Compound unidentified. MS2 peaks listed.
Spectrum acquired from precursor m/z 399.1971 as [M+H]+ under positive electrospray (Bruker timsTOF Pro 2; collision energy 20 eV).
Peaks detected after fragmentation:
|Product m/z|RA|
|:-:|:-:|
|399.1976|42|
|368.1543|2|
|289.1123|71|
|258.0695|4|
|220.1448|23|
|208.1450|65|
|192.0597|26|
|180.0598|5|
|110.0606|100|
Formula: C20H26N6OS
Groups: lactam, aniline nitrogen, thiophene, pyrazole, pyrimidine
Smiles: CCc1cc2c(NCC3CC(=O)N(C)C3c3c(C)nn(C)c3C)ncnc2s1
